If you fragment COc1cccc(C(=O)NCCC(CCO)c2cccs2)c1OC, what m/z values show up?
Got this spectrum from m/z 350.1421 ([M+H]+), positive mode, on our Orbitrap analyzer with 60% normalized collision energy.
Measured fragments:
{79.0540 [4], 95.0490 [5], 109.0283 [3], 109.0647 [3], 121.0283 [6], 122.0362 [36], 137.0234 [2], 150.0312 [8], 165.0548 [100], 168.0420 [8]}
